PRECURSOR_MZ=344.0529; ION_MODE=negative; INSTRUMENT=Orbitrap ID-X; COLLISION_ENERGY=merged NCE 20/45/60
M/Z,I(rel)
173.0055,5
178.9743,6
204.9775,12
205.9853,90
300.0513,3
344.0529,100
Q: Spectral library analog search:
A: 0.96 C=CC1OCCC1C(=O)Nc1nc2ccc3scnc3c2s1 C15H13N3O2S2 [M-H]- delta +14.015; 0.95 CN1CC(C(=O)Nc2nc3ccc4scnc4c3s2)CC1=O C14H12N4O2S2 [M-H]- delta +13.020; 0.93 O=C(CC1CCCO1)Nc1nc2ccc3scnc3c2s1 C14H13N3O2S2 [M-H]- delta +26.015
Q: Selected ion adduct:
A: [M-H]-
Q: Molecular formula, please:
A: C16H15N3O2S2
Q: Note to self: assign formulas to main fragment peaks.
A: 205.9853 C8H4N3S2-
Q: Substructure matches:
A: amide, benzene ring, thiazole
Q: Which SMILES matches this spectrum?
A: O=C(Nc1nc2ccc3scnc3c2s1)C1OCC2CCCC21
